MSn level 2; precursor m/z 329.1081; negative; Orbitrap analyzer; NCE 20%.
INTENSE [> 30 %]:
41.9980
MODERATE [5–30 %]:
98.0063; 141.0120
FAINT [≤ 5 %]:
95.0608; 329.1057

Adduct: [M-H]-
Formula: C16H18N4O2S
Smiles: O=C(NCC(c1ccco1)n1nc(C)cc1C)Nc1cccs1
